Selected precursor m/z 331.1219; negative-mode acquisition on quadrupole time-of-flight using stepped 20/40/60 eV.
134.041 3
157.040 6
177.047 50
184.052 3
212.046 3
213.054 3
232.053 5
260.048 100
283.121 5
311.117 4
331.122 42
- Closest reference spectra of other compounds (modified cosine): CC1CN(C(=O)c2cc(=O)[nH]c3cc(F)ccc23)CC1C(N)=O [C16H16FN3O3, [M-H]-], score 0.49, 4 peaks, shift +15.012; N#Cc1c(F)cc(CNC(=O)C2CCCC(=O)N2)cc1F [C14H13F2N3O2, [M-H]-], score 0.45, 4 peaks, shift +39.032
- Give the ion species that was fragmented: [M-H]-
- Possible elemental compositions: C16H17FN4O3 (+2.1 ppm), C16H20ClF3N2 (+7.4 ppm), C13H21FN4O3S (-8.0 ppm); 66 CHNOPSFCl formulas within 10 ppm
- Provide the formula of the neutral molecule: C16H17FN4O3
- Moieties: amide, urea, benzene ring, pyrrolidine, aryl fluoride
- Proposed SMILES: O=C(CNC(=O)N1CCCC1)Nc1nc(-c2ccccc2F)co1
